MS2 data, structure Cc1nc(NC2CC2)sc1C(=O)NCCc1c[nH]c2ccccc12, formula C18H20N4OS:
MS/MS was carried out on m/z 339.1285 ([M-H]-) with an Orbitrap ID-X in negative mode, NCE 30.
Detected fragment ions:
m/z 41.998: 880 "CNO-"
m/z 70.995: 368
m/z 81.045: 100
m/z 112.009: 107 "C4H4N2S-"
m/z 153.048: 1000 "C7H9N2S-"
m/z 159.091: 216 "C10H11N2-"
m/z 185.070: 47 "C11H9N2O-"
m/z 298.088: 28
